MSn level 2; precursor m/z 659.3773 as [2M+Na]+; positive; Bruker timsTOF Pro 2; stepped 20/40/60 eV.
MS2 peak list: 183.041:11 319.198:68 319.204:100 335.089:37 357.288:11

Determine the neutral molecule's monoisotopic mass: 318.1943. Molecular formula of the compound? C18H26N2O3. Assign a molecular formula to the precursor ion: C36H52N4NaO6+. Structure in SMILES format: CCC(C(=O)O)N1CCCN(C(=O)CCc2ccccc2)CC1.
